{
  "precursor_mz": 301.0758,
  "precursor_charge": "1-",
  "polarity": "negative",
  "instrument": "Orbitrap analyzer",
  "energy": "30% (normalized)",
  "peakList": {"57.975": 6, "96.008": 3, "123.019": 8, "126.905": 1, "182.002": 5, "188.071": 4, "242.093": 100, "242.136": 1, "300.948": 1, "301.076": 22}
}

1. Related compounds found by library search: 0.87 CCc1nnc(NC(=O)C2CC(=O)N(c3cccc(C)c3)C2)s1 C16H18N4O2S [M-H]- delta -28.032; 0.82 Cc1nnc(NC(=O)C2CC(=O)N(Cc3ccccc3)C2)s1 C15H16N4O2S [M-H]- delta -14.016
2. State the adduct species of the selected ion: [M-H]-
3. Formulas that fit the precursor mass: C8H17Cl2FN6O (+1.9 ppm), C14H14N4O2S (-2.2 ppm), C7H17ClFN6O2P (+2.5 ppm), C15H20Cl2O2 (-3.2 ppm), C22H10N2 (-4.4 ppm); 23 CHNOPSFCl formulas within 5 ppm
4. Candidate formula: C14H14N4O2S
5. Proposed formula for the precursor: C14H13N4O2S-
6. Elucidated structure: Cc1ccc(N2CC(C(=O)Nc3nncs3)CC2=O)cc1
